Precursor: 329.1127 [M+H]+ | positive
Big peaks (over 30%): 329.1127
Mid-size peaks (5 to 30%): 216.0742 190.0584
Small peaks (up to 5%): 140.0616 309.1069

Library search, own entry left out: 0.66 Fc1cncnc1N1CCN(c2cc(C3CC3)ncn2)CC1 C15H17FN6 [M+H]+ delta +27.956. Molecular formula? C13H12F4N6. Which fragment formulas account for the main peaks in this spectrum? 216.0742 C9H9F3N3+; 190.0584 C7H7F3N3+; 140.0616 C6H7FN3+. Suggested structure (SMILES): C1CN(c2ncncc2F)CCN1c1ccc(C(F)(F)F)nn1. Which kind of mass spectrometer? Orbitrap ID-X. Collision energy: NCE 20%.
